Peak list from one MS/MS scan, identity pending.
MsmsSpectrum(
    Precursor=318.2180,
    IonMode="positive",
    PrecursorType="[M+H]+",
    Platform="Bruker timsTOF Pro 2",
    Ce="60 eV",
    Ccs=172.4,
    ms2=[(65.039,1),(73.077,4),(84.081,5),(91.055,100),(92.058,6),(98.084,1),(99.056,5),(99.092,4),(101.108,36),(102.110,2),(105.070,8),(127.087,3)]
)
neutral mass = 317.2103
precursor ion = C18H28N3O2+
fragments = 105.070 C8H9+, 101.108 C5H13N2+, 99.056 C4H7N2O+, 91.055 C7H7+, 84.081 C5H10N+
diagnostic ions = 91.055 = benzyl/tropylium
formula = C18H27N3O2
rdbe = 7
groups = amide, urea, benzene ring
smiles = CC(C)C(CC(=O)N1CCCN(C(N)=O)CC1)c1ccccc1
